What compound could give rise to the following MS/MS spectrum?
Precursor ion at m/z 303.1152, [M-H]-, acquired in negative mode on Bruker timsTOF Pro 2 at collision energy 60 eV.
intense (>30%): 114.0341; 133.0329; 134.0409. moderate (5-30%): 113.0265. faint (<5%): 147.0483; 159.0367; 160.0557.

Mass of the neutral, [M-H]- basis: 303.1152 + 1.0073 = 304.1225 Da
45 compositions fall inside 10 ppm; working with C16H17FN2O3 (+0.5 ppm; RDBE 9).
Observed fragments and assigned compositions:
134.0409 C8H5FN-, loss of C8H11NO3
133.0329 C8H4FN-, loss of C8H12NO3
114.0341 C8H4N-, loss of C8H12FNO3
Structure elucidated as C(=O)(c1cc2c(F)cccc2[nH]1)N1CCC(CC(=O)O)CC1; its formula is C16H17FN2O3.
